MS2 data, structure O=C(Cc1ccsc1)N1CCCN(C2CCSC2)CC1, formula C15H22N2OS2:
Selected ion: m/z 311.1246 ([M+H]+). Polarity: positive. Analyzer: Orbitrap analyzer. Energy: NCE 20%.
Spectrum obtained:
over 30%: m/z 311.1247 [C15H23N2OS2+]
5 to 30%: m/z 87.0262 [C4H7S+], 182.0635 [C9H12NOS+], 225.1058 [C11H17N2OS+], 187.1264 [C9H19N2S+]
up to 5%: m/z 101.1072 [C5H13N2+], 268.0826 [C13H18NOS2+]
